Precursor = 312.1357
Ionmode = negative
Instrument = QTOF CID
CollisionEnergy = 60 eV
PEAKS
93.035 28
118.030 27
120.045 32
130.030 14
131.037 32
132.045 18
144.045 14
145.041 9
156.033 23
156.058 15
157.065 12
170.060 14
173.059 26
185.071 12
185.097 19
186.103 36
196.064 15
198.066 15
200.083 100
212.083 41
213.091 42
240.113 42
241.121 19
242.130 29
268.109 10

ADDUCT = [M-H]-
FORMULA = C17H19N3O3
GROUPS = amide; benzene ring; pyrazole
SMILES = c1(NC(C)=O)[nH]nc(C2CCCC2)c1-c1ccc2c(c1)OCO2
NAME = N-[4-(1,3-dioxaindan-5-yl)-3-cyclopentyl-1H-pyrazol-5-yl]acetamide
